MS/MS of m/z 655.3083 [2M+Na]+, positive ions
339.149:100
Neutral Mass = 316.1587
Formula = C18H21FN2O2
Precursor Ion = C36H42F2N4NaO4+
Instrument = Bruker timsTOF Pro 2
Collision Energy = 60 eV
Ccs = 258.5
